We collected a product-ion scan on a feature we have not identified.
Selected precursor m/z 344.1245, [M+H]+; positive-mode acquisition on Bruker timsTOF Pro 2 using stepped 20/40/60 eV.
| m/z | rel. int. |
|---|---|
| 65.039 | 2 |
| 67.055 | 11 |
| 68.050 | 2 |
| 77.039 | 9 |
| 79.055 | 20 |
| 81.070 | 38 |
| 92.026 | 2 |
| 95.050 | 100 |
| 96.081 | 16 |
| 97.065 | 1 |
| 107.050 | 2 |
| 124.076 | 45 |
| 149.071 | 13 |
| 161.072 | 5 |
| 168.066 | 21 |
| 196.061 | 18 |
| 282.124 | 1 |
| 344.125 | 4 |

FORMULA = C17H17N3O5
SMILES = COc1cccc(-c2noc(CN3C(=O)OC4(CCCC4)C3=O)n2)c1
NAME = 3-{[3-(3-methoxyphenyl)-1,2,4-oxadiazol-5-yl]methyl}-1-oxa-3-azaspiro[4.4]nonane-2,4-dione
